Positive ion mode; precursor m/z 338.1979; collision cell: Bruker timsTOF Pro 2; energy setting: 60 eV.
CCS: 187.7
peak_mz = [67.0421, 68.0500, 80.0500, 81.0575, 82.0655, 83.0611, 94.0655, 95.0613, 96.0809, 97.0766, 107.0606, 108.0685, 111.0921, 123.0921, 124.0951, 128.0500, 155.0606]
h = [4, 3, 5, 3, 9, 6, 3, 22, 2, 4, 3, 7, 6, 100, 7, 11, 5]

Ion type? [M+H]+. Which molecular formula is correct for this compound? C19H23N5O. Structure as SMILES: CCNC(=O)c1cc(NCc2cn(C)nc2CC)nc2ccccc12. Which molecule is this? N-ethyl-2-{[(3-ethyl-1-methyl-1H-pyrazol-4-yl)methyl]amino}quinoline-4-carboxamide.
